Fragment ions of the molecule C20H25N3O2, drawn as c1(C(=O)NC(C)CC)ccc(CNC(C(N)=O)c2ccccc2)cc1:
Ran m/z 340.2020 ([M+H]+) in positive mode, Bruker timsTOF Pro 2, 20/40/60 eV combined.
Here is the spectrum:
# abundant [>30%]
91.054 106.065 118.042 134.061 190.123 295.181
# less abundant [5-30%]
77.039 79.054 90.047 105.070 119.086 162.128 172.113 340.202
# low abundance [<5%]
72.081 89.038 144.081 145.102 161.084 162.092
